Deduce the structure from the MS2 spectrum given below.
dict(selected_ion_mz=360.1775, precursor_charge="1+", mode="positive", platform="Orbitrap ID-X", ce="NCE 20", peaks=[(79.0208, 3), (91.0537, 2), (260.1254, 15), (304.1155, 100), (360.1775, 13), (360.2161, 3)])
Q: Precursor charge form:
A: [M+Na]+
Q: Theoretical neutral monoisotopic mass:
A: 337.1889
Q: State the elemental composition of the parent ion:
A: C18H27NNaO5+
Q: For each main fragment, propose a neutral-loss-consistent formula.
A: 304.1155 C14H19NNaO5+; 260.1254 C13H19NNaO3+
Q: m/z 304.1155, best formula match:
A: C14H19NNaO5+
Q: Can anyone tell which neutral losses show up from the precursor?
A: C4H8 (butene) to 304.1155; C5H8O2 (a Boc group, as isobutene + CO2) to 260.1254
Q: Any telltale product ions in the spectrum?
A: 91.0537 = benzyl/tropylium
Q: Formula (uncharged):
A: C18H27NO5
Q: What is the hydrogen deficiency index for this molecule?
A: 6
Q: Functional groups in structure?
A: alcohol; carbamate; benzene ring; morpholine
Q: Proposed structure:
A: CC(C)(C)OC(=O)N1CC(CO)OC(COCc2ccccc2)C1
